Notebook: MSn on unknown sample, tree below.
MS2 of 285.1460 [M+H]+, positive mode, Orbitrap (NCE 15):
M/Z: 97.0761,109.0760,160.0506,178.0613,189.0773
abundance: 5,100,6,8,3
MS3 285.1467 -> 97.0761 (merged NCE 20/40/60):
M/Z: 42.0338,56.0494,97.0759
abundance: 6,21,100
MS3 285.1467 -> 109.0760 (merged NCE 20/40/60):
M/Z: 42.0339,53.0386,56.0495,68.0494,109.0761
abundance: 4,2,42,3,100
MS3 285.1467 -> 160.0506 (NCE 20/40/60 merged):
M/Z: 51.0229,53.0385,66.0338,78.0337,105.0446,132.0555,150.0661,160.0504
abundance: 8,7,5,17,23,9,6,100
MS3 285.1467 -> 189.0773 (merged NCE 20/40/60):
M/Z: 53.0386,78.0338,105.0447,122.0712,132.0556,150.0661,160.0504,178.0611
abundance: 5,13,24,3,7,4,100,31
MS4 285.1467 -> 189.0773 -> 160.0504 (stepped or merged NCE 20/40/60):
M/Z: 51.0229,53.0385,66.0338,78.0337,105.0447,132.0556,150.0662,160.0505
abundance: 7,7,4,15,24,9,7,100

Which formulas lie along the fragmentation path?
C14H17N6O+ -(C9H8N4O)-> C5H9N2+
C14H17N6O+ -(C8H8N4O)-> C6H9N2+
C14H17N6O+ -(C6H11N3)-> C8H6N3O+
C14H17N6O+ -(C5H8N2)-> C9H9N4O+ -(CH3N)-> C8H6N3O+
Formula:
C14H16N6O
Give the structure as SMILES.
Cc1ccn2ncc(C(=O)NCc3cnn(C)c3C)c2n1
